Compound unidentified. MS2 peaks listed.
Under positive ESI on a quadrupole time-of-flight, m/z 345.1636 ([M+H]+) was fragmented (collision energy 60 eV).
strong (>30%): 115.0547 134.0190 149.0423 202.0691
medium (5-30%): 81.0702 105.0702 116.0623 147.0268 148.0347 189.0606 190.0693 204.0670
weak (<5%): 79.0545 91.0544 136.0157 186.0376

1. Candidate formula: C19H24N2O2S
2. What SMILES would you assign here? Cc1sc(CCNC(=O)CC2(O)CCCC2)nc1-c1ccccc1
